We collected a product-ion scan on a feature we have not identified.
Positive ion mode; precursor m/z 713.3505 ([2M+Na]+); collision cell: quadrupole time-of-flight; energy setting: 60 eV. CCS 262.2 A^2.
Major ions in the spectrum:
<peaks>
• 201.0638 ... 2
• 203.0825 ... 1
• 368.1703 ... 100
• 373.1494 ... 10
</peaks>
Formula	C17H23N5O3
Groups	lactam, imide, urea, pyrrolidine, pyrazole
Smiles	CCCC12CCCN1C(=O)N(C1CCN(c3cnn(C)c3)C1=O)C2=O
